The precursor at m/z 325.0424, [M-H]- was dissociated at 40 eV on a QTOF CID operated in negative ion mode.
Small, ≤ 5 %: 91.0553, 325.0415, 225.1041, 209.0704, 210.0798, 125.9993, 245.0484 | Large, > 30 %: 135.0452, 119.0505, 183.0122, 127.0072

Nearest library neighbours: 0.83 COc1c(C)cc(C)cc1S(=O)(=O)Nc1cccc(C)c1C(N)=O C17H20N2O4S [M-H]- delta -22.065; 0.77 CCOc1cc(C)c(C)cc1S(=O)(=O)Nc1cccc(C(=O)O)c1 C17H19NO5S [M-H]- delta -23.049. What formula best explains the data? C14H15ClN2O3S. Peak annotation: 183.0122 C8H7O3S-; 127.0072 C5H4ClN2-; 119.0505 C8H7O-; 91.0553 C7H7-. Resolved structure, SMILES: COc1cc(S(=O)(=O)Nc2ccc(Cl)cn2)c(C)cc1C. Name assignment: N-(5-chloropyridin-2-yl)-5-methoxy-2,4-dimethylbenzene-1-sulfonamide.
